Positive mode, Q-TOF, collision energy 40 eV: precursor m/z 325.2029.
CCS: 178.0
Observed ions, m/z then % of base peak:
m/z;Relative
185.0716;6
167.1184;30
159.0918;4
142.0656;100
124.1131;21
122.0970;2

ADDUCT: [M+H]+
NEUTRAL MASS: 324.1950
FRAGMENTS: 185.0716 C11H9N2O+, 167.1184 C9H15N2O+, 159.0918 C10H11N2+, 142.0656 C10H8N+, 124.1131 C8H14N+
FORMULA: C19H24N4O
RDBE: 10
SMILES: c1cc(CNC(=O)NC2CCN(C3CC3)CC2)c2ncccc2c1
